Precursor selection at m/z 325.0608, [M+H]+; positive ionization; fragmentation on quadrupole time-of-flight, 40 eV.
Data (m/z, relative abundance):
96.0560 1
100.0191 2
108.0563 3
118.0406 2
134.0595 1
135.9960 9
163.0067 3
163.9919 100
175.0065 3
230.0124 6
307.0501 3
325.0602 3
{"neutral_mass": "324.0526", "precursor_ion": "C15H10ClN6O+", "fragments": "230.0124 C11H5ClN3O+, 163.9919 C8H3ClNO+, 135.9960 C7H3ClN+", "formula": "C15H9ClN6O", "rdbe": "14", "groups": "amide, nitrile, benzene ring, pyrazole, pyrimidine, aryl chloride", "name": "2-chloro-5-cyano-N-[1-(pyrimidin-2-yl)-1H-pyrazol-4-yl]benzamide", "smiles": "N#Cc1ccc(Cl)c(C(=O)Nc2cnn(-c3ncccn3)c2)c1"}
